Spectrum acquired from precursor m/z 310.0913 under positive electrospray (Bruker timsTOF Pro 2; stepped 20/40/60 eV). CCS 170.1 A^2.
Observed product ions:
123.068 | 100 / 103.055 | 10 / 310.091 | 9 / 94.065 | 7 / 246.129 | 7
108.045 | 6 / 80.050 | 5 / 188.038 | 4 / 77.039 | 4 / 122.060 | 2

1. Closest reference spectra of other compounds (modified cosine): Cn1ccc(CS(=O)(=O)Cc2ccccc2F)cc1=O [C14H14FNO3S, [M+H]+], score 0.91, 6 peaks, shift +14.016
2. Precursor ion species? [M+H]+
3. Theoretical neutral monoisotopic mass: 309.0835
4. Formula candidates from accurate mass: C10H19F4NOS2 (-1.3 ppm), C15H16FNO3S (+1.7 ppm), C12H15ClF3N3O (-5.0 ppm); 46 CHNOPSFCl formulas within 10 ppm
5. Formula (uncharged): C15H16FNO3S
6. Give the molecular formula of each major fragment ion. 188.038 C7H10NO3S+, 123.068 C7H9NO+, 108.045 C6H6NO+, 103.055 C8H7+, 94.065 C6H8N+, 80.050 C5H6N+, 77.039 C6H5+
7. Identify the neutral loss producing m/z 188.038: C8H7F
8. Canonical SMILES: CC(c1ccccc1F)S(=O)(=O)Cc1ccn(C)c(=O)c1
